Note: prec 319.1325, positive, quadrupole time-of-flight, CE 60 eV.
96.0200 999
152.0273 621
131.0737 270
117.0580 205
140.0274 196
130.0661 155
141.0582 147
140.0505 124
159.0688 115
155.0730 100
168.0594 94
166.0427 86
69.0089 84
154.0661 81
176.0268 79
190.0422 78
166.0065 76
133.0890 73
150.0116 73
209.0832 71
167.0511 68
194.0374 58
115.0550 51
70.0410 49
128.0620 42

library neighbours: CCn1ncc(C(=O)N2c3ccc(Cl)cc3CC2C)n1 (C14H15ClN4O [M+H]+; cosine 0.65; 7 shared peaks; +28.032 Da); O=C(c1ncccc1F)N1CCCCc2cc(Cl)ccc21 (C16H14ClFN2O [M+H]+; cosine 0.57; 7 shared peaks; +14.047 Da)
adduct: [M+H]+
neutral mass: 318.1247
candidate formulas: C19H20F2S (-0.5 ppm), C13H22N2O5S (+0.9 ppm), C16H19ClN4O (+1.5 ppm), C11H19FN6O2S (-6.9 ppm); 55 CHNOPSFCl formulas within 10 ppm
formula: C16H19ClN4O
precursor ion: C16H20ClN4O+
rdbe: 9
smiles: CC1Cc2cc(Cl)ccc2N1C(=O)c1ncn(C(C)(C)C)n1
